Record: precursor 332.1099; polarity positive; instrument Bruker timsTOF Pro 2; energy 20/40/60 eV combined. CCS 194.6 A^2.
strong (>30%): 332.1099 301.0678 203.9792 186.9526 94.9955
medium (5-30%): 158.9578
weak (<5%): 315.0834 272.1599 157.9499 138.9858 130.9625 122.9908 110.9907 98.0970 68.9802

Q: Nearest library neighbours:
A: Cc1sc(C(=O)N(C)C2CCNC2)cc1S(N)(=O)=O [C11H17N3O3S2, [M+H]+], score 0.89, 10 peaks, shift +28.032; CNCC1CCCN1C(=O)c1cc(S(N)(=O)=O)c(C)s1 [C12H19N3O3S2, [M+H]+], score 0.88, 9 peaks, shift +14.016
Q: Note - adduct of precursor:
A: [M+H]+
Q: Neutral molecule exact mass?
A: 331.1024
Q: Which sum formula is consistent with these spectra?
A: C13H21N3O3S2
Q: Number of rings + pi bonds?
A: 5
Q: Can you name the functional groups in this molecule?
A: amide, secondary amine, sulfonamide, piperidine, thiophene
Q: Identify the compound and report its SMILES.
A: NS(=O)(=O)c1cc(C(=O)N2CCC(CNC)CC2)sc1C
